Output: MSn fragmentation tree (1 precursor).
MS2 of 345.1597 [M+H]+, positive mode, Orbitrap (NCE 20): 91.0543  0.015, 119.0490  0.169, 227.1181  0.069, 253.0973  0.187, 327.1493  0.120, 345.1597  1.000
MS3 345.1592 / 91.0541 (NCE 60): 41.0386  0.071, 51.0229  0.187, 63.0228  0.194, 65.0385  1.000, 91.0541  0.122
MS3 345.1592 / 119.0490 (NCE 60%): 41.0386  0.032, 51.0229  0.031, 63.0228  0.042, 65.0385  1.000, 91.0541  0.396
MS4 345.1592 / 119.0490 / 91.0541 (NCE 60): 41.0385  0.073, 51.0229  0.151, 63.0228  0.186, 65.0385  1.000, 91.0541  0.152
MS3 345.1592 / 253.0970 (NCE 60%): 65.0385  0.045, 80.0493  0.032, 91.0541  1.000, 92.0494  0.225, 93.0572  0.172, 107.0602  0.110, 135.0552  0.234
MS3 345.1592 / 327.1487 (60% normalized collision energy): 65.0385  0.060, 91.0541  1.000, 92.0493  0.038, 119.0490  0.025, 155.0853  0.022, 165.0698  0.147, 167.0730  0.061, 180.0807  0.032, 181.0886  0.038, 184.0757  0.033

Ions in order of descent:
C22H21N2O2+, minus C15H14N2O2 gives C7H7+
C22H21N2O2+, minus C14H14N2O gives C8H7O+, minus CO gives C7H7+
C22H21N2O2+, minus C7H8 gives C15H13N2O2+
C22H21N2O2+, minus H2O gives C22H19N2O+
{"formula": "C22H20N2O2", "smiles": "Cc1ccccc1C(=O)Nc1cccc(NC(=O)Cc2ccccc2)c1"}
